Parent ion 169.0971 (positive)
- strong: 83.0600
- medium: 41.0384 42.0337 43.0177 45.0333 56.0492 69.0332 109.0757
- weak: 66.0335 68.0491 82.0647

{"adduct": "[M+H]+", "neutral_mass": "168.0899", "formula": "C8H12N2O2", "fragments": "109.0757 C6H9N2+; 83.0600 C4H7N2+; 69.0332 C4H5O+; 45.0333 C2H5O+; 43.0177 C2H3O+", "rdbe": "4", "groups": "carboxylic acid, pyrazole", "smiles": "Cc1ccn(CC(C)C(=O)O)n1", "instrument": "Orbitrap ID-X", "collision_energy": "NCE 60%"}
